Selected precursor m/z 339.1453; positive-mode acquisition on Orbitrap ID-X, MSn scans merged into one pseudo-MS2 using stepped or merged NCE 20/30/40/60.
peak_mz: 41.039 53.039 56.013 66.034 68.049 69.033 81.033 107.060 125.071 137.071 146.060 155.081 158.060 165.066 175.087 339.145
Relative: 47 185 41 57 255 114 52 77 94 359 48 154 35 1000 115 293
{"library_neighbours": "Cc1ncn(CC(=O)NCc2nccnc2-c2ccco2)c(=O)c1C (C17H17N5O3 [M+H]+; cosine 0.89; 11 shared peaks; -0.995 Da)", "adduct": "[M+H]+", "candidate_formulas": "C18H18N4O3 (+0.4 ppm), C12H23ClF4N2O2 (-1.2 ppm), C13H27ClN4S2 (+4.3 ppm), C15H25ClF2N2S (-4.4 ppm), C16H23N2O4P (-4.5 ppm); 28 CHNOPSFCl formulas within 5 ppm", "formula": "C18H18N4O3", "smiles": "Cc1ncn(CC(=O)NCc2cncc(-c3ccco3)c2)c(=O)c1C"}
